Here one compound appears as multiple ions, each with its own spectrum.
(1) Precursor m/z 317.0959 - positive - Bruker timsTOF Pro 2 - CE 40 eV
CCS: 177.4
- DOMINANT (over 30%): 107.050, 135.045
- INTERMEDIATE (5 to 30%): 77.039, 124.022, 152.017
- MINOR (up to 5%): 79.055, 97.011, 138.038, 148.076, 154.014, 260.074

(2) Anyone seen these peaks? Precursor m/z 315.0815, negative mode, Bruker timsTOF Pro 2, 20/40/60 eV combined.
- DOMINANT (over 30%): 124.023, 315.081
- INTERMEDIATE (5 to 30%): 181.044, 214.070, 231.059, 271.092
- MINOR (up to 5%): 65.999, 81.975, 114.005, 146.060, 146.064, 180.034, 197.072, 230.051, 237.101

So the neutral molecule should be 316.0886 from 317.0959 as [M+H]+, 316.0888 from 315.0815 as [M-H]-.
- Identify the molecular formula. C16H16N2O3S
- Fragment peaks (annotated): from the [M+H]+ precursor, 152.017 C7H6NOS+; 135.045 C8H7O2+; 124.022 C6H6NS+; 107.050 C7H7O+; 77.039 C6H5+
- Elucidated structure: CN(Cc1ccc(C(=O)O)cc1)C(=O)c1csc(C2CC2)n1
